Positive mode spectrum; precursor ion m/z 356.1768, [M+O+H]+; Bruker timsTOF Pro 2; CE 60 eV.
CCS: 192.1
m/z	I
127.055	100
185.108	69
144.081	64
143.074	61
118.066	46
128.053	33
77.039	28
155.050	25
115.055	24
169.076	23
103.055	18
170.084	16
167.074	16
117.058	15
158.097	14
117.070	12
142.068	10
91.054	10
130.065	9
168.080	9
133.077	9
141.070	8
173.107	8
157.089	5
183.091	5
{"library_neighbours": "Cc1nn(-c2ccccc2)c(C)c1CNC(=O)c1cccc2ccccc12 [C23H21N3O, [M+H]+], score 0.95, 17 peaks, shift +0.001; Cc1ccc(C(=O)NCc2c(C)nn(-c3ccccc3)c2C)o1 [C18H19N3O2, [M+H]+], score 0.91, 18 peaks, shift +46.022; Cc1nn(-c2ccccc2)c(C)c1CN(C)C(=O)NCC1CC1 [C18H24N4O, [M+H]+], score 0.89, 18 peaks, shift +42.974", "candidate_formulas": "C17H23F2N3O2 (-3.6 ppm), C19H27ClFNO (-5.6 ppm), C15H28F2NO3P (-8.5 ppm); 31 CHNOPSFCl formulas within 10 ppm", "formula": "C17H23F2N3O2", "precursor_ion": "C17H24F2N3O3+", "fragments": "167.074 C9H10FNO+, 158.097 C8H13FNO+, 144.081 C7H11FNO+, 143.074 C7H10FNO+, 127.055 C7H8FO+, 77.039 C6H5+", "smiles": "O=C(C1CCCC(F)(F)C1)N1CCC(c2noc(C3CC3)n2)CC1"}
